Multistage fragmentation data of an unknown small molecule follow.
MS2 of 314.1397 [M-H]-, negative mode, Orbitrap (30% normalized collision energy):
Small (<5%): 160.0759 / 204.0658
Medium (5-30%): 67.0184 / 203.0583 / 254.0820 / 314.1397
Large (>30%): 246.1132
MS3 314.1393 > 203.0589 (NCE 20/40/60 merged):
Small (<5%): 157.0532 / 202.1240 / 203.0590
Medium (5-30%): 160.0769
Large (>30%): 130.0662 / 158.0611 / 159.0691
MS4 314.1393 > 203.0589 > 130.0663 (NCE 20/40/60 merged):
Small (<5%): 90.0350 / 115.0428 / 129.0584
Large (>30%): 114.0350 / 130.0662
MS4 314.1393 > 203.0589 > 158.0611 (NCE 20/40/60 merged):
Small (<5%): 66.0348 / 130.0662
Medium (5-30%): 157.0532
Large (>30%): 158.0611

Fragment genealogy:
C18H20NO4- -(C7H11O)-> C11H9NO3- -(C2HO3)-> C9H8N-
C18H20NO4- -(C7H11O)-> C11H9NO3- -(CHO2)-> C10H8NO-
formula: C18H21NO4
smiles: CC1=C(C(=O)OC(C)C)C(c2ccco2)C2=C(CCCC2=O)N1
